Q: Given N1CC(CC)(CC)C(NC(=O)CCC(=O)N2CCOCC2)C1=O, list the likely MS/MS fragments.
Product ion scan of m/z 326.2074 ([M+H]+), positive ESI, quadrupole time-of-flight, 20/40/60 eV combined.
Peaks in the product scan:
**dominant, >30%** 170.0818 [C8H12NO3+]
**intermediate, 5-30%** 142.0871 [C7H12NO2+], 114.0552 [C5H8NO2+], 239.1397 [C12H19N2O3+], 70.0289 [C3H4NO+]
**minor, <5%** 88.0757 [C4H10NO+], 140.1075 [C8H14NO+], 326.2074 [C16H28N3O4+]
Collision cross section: 177.6
